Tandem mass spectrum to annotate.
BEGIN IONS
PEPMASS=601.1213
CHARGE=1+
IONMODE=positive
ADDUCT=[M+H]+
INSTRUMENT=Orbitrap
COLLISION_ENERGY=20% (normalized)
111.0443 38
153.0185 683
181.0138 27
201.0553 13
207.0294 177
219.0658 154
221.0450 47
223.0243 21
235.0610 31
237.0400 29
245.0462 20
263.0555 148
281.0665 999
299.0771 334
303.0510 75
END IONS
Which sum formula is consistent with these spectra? C28H24O15. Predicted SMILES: CC1OC(Oc2c(-c3ccc(O)c(O)c3)oc3cc(O)cc(O)c3c2=O)C(OC(=O)c2cc(O)c(O)c(O)c2)C(O)C1O. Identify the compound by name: 2''-O-Galloylquercitrin.
